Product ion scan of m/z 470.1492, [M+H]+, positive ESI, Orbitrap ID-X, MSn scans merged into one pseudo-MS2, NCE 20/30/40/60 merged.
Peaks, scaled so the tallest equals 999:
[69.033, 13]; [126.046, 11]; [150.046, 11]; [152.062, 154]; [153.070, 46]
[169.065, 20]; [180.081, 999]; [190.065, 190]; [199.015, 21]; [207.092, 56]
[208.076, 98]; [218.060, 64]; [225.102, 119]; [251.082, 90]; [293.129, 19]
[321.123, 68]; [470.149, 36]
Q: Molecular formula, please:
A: C22H20F5N3O3
Q: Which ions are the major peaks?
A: 225.102 C14H13N2O+; 190.065 C6H9F5N+; 180.081 C13H10N+
Q: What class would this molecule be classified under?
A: Benzazepines / Dibenzazepines
Q: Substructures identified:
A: amide, lactam, benzene ring, trifluoromethyl
Q: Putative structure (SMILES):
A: CC(C)(C(=O)NCC(F)(F)C(F)(F)F)C(=O)NC1C(=O)Nc2ccccc2-c2ccccc21
